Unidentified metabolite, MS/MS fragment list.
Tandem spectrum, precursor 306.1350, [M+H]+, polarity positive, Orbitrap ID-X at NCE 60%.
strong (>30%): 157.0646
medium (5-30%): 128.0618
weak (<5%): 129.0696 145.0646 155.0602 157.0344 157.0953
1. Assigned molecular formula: C17H15N5O
2. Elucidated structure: Cc1cc(NCc2ccc(-c3ccoc3)cc2)n2ncnc2n1
